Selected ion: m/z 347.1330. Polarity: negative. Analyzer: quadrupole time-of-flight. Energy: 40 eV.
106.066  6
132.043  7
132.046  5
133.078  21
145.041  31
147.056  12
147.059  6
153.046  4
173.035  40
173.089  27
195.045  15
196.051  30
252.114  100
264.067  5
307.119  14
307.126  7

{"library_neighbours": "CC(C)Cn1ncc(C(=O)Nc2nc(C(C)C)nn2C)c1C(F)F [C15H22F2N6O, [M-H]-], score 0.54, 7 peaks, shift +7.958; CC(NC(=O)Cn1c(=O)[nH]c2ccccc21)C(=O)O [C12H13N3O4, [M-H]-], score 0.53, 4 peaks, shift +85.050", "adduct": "[M-H]-", "neutral_mass": "348.1398", "candidate_formulas": "C17H18F2N4O2 (+1.4 ppm), C12H24F3N2O4P (-6.6 ppm), C17H23F3O2S (+9.2 ppm); 74 CHNOPSFCl formulas within 10 ppm", "formula": "C17H18F2N4O2", "smiles": "CC(C)Cn1ncc(C(=O)Nc2cccc3c2C(=O)NC3)c1C(F)F"}
